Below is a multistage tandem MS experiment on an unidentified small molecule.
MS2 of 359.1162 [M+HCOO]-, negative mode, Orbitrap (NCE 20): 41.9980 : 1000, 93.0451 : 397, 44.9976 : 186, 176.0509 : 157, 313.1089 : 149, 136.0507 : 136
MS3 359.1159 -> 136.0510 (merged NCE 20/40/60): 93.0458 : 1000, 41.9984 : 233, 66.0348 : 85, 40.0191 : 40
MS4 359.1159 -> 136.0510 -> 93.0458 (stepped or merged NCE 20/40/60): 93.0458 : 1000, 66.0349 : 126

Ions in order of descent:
C17H16FN4O4- -(C11H10FNO3)-> C6H6N3O- -(CHNO)-> C5H5N2-
Formula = C16H15FN4O2
Smiles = O=C(Nc1ccccn1)NC1CC(=O)N(c2ccc(F)cc2)C1
